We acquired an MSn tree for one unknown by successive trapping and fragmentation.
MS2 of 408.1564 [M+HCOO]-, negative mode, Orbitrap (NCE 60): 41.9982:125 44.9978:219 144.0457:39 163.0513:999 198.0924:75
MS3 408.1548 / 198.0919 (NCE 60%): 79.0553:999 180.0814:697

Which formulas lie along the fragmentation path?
C22H22N3O5-, minus C9H10N2O4 gives C13H12NO-
{"formula": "C21H21N3O3", "smiles": "CC1(C)C=CN2C(=O)C3=CCCN3C(=O)C2CC12Nc1ccccc1C2=O", "name": "Austamide", "reported_from": "Aspergillus ustus"}
